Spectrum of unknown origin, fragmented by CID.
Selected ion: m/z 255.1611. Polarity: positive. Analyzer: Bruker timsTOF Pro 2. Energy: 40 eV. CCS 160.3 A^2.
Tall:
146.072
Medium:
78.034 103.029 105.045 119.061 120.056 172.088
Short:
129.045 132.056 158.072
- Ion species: [M+H]+
- Which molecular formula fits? C15H18N4
- Give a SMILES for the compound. c1(N2CCN(C(C)(C)C#C)CC2)ncccc1C#N
